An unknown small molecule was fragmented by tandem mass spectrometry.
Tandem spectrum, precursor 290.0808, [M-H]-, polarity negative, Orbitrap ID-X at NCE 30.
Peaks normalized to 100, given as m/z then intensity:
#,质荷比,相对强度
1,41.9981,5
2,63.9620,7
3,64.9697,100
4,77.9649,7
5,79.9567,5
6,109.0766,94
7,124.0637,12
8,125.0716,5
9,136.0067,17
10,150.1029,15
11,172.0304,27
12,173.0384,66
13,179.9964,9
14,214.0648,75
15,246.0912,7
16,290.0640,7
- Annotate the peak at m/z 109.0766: C6H9N2-
- Formula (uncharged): C10H17N3O5S
- Unsaturation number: 4
- Please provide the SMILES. COCC(NS(=O)(=O)c1cnc(C(C)C)[nH]1)C(=O)O
